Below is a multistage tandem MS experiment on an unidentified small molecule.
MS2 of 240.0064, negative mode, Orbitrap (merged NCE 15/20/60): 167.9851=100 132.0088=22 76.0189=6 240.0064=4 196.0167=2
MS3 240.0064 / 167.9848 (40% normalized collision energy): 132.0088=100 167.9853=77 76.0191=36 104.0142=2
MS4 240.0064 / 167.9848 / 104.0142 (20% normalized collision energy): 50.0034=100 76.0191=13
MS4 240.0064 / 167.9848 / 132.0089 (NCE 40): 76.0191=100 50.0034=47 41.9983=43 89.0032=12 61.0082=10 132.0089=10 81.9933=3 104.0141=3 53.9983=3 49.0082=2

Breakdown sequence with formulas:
C10H7ClNO4-, minus C3H4O2 gives C7H3ClNO2-, minus CHClO gives C6H2NO-
C10H7ClNO4-, minus C3H4O2 gives C7H3ClNO2-, minus ClH gives C7H2NO2-
1. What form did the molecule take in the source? [M-H]-
2. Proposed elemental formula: C10H8ClNO4
3. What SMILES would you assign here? O=C(O)CCn1c(=O)oc2cc(Cl)ccc21
